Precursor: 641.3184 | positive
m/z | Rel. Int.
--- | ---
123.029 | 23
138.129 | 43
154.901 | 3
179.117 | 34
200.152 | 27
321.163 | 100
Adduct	[2M+H]+
Neutral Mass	320.1558
Formula	C17H24N2O2S
Fragments	179.117 C10H15N2O+; 138.129 C9H16N+
Rdbe	7
Smiles	C1CCC1OC1CCN(C(=O)NC2CC2c2ccsc2)CC1
Instrument	Bruker timsTOF Pro 2
Collision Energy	stepped 20/40/60 eV
Ccs	255.5
